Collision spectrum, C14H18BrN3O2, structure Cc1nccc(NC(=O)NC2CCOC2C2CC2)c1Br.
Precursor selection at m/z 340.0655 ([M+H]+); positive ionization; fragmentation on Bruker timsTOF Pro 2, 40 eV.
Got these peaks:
108.0690 → 10 "C6H8N2+"; 186.9872 → 100 "C6H8BrN2+"; 212.9664 → 5 "C7H6BrN2O+"
CCS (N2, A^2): 175.1
